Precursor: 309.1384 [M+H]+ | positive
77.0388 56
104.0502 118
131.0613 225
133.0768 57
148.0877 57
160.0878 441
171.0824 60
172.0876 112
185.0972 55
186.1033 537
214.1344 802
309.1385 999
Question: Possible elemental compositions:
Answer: C22H16N2 (-0.7 ppm), C14H26ClO3P (+1.0 ppm), C14H20N4O2S (+1.4 ppm), C13H24O6S (+5.7 ppm), C11H22Cl2N6 (+9.2 ppm); 33 CHNOPSFCl formulas within 10 ppm
Question: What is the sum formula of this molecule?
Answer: C14H20N4O2S
Question: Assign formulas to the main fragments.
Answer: 214.1344 C13H16N3+, 186.1033 C11H12N3+, 160.0878 C9H10N3+, 131.0613 C8H7N2+, 104.0502 C7H6N+
Question: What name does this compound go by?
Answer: N-[1-(3-cyano-4,6-dimethylpyridin-2-yl)piperidin-3-yl]methanesulfonamide
Question: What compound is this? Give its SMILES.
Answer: Cc1cc(C)c(C#N)c(N2CCCC(NS(C)(=O)=O)C2)n1
Question: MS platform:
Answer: Bruker timsTOF Pro 2
Question: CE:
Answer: 20/40/60 eV combined
Question: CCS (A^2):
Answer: 167.8
